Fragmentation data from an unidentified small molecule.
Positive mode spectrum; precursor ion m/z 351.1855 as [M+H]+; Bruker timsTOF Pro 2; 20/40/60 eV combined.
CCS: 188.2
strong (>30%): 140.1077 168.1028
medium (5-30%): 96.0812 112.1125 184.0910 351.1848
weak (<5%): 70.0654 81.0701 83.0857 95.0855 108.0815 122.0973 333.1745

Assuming [M+H]+, subtracting the adduct gives 351.1855 - 1.0073 = 350.1782 Da for the neutral.
Formula: C17H26N4O2S, +1.6 ppm, RDBE 7 (one of 45 candidates at 10 ppm).
Subformula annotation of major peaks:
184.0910 C8H14N3S+, loss of C9H13NO2
168.1028 C9H14NO2+, loss of C8H13N3S
140.1077 C8H14NO+, loss of C9H13N3OS
112.1125 C7H14N+, loss of C10H13N3O2S
96.0812 C6H10N+, loss of C11H17N3O2S
The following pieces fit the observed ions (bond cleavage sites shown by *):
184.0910 *Nc1ncc(C2CCNCC2)s1
168.1028 *C(=O)CN1CCCCCCC1=O
140.1077 *CN1CCCCCCC1=O
Taken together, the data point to 2-(2-oxoazocan-1-yl)-N-[5-(piperidin-4-yl)-1,3-thiazol-2-yl]acetamide (C17H26N4O2S; O=C(CN1CCCCCCC1=O)Nc1ncc(C2CCNCC2)s1).
